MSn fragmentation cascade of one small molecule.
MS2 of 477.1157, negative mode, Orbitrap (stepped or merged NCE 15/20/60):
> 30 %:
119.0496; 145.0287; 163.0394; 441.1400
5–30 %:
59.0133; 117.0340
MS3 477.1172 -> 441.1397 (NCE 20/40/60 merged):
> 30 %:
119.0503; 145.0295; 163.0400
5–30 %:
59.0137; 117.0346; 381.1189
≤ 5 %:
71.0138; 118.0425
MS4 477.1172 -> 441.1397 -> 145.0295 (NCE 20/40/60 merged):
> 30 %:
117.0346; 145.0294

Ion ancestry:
C20H26ClO11- -(ClH)-> C20H25O11- -(C11H20O9)-> C9H5O2-
How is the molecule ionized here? [M+Cl]-. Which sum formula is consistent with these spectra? C20H26O11. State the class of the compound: Glycerolipids. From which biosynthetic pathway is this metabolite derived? Shikimates and Phenylpropanoids; Phenylpropanoids (C6-C3); Cinnamic acids and derivatives. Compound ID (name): Regaloside I. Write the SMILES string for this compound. CC(=O)OCC(COC1OC(CO)C(O)C(O)C1O)OC(=O)C=Cc1ccc(O)cc1. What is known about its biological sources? Lilium auratum.
